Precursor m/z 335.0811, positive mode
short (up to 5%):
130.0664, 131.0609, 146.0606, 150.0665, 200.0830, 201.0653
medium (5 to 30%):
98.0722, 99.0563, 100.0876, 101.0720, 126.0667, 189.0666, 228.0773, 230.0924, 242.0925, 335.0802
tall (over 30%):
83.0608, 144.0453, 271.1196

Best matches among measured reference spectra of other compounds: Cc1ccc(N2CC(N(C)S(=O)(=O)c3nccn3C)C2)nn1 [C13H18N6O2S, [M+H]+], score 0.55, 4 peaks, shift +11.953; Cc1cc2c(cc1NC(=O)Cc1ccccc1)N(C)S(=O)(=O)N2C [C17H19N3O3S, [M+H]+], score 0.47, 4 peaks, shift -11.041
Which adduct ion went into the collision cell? [M+H]+
What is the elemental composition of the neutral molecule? C14H14N4O4S
Main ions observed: 228.0773 C12H10N3O2+; 200.0830 C11H10N3O+; 146.0606 C9H8NO+; 144.0453 C9H6NO+
Predicted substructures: sulfonamide, benzene ring
Structural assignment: CN(C)S(=O)(=O)Cc1noc(-c2cc(-c3ccccc3)no2)n1
Instrument: Bruker timsTOF Pro 2
Which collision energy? 20 eV
CCS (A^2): 178.7
